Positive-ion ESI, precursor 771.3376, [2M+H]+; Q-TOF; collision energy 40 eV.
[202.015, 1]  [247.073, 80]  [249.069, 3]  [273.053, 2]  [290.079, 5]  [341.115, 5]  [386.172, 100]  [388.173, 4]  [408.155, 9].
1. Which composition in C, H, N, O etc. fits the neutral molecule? C15H26F3N3O3S
2. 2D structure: FC(F)(F)C1CN(C(=O)NCC2CC(C)(C)C2)CC1S(=O)(=O)N(C)C
